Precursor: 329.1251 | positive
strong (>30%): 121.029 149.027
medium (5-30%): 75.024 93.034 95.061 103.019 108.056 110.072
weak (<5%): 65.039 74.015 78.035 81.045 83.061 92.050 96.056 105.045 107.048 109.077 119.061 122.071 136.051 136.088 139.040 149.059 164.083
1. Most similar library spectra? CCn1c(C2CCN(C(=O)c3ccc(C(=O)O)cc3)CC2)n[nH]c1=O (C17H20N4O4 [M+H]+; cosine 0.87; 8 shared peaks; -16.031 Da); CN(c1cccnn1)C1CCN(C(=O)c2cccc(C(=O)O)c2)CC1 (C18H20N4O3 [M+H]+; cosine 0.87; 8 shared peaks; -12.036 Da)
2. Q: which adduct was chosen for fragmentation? [M+H]+
3. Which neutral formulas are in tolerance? C16H16N4O4 (+2.0 ppm), C12H20F3N2O3P (+4.4 ppm), C18H23Cl2F (+5.3 ppm), C16H17ClN6 (-7.6 ppm), C13H20N4O4S (-8.2 ppm); 57 CHNOPSFCl formulas within 10 ppm
4. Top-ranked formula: C16H16N4O4
5. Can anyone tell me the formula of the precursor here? C16H17N4O4+
6. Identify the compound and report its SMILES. Cn1cc(N2CCC(NC(=O)c3ccc(C(=O)O)cc3)C2=O)cn1
7. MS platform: Bruker timsTOF Pro 2
8. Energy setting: 60 eV
9. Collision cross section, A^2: 180.3
